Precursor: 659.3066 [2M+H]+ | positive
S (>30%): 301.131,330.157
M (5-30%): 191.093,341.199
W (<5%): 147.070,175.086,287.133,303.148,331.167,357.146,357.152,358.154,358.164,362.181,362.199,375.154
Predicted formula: C16H19N5O3
Q: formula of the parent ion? C32H39N10O6+
Assigned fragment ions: 330.157 C16H20N5O3+; 191.093 C9H11N4O+
Which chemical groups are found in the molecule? amide, lactam, methoxy, benzene ring
Please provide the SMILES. c1c(NC(=O)C2(C)CCC(=O)NC2)nnn1-c1cccc(OC)c1
What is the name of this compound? N-[1-(3-methoxyphenyl)-1H-1,2,3-triazol-4-yl]-3-methyl-6-oxopiperidine-3-carboxamide
Instrument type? Bruker timsTOF Pro 2
Energy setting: 40 eV
CCS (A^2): 258.9
